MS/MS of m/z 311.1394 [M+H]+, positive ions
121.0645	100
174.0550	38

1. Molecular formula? C18H18N2O3
2. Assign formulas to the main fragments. 174.0550 C10H8NO2+; 121.0645 C8H9O+
3. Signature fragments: 121.0645 = methoxybenzyl
4. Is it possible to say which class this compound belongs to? Organoheterocyclic compounds > Indoles and derivatives
5. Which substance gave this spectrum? N-[(4-METHOXYPHENYL)METHYL]-1-METHYL-2-OXO-2,3-DIHYDRO-1H-INDOLE-5-CARBOXAMIDE
6. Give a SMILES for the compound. c1(CNC(=O)c2ccc3c(c2)CC(=O)N3C)ccc(OC)cc1
7. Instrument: Orbitrap ID-X
8. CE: NCE 20%
